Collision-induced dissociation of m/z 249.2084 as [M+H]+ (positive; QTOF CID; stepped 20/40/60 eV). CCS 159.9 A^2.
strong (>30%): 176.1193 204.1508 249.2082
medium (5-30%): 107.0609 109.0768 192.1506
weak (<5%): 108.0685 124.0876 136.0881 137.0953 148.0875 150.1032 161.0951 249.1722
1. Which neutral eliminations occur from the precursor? C2H7N (dimethylamine or ethylamine) to 204.1508
2. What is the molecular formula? C14H24N4
3. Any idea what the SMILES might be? Cc1cc(N2CCCC2CCN(C)C)nc(C)n1
